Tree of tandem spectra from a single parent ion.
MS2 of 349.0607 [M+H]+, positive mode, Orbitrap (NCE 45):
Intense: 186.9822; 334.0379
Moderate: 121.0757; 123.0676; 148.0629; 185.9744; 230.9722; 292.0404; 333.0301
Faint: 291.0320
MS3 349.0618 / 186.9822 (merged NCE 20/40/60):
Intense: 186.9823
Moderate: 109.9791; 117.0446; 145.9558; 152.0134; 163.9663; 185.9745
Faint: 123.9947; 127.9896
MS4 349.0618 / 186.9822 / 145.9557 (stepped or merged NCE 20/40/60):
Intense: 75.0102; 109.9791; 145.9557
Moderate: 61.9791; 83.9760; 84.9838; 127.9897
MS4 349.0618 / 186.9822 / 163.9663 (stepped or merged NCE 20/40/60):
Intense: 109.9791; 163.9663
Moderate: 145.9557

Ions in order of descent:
C16H15Cl2N4O+, minus C9H10N2O gives C7H5Cl2N2+, minus C2H3N gives C5H2Cl2N+
formula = C16H14Cl2N4O
smiles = CN(C)c1ccc(NC(=O)c2cn3cc(Cl)cc(Cl)c3n2)cc1
